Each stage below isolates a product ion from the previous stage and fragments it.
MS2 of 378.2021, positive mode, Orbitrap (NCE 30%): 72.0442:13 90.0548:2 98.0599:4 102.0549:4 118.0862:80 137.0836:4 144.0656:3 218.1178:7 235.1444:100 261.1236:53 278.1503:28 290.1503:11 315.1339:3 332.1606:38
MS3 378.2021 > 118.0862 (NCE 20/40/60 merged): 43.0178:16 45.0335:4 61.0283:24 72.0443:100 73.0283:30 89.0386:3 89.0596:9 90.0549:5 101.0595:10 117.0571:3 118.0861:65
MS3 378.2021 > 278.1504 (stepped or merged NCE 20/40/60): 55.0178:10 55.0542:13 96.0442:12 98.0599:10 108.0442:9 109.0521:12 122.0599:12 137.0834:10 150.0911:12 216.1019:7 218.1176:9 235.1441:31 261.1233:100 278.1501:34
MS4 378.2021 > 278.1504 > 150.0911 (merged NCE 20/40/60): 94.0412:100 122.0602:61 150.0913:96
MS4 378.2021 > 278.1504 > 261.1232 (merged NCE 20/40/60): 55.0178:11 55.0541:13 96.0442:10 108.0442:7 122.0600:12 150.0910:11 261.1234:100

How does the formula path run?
C19H28N3O5+ -(C14H16N2O3)-> C5H12NO2+
C19H28N3O5+ -(C5H8O2)-> C14H20N3O3+ -(C5H8N2O2)-> C9H12NO+
C19H28N3O5+ -(C5H8O2)-> C14H20N3O3+ -(H3N)-> C14H17N2O3+
ADDUCT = [M+H]+
FORMULA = C19H27N3O5
SMILES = CCOC(=O)CCNC(=O)NCC1CC(=O)N(c2ccc(OCC)cc2)C1
